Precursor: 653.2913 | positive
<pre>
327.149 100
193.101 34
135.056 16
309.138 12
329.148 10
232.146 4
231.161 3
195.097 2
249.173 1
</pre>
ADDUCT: [2M+H]+
NEUTRAL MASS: 326.1413
FORMULA: C14H22N4O3S
FRAGMENTS: 327.149 C14H23N4O3S+; 232.146 C13H18N3O+; 231.161 C13H19N4+; 135.056 C7H7N2O+
NAME: N-[(1-{1H,4H,5H,6H-cyclopenta[c]pyrazole-3-carbonyl}piperidin-2-yl)methyl]methanesulfonamide
SMILES: CS(=O)(=O)NCC1CCCCN1C(=O)c1n[nH]c2c1CCC2
INSTRUMENT: Bruker timsTOF Pro 2
COLLISION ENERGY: 20/40/60 eV combined
CCS: 239.4
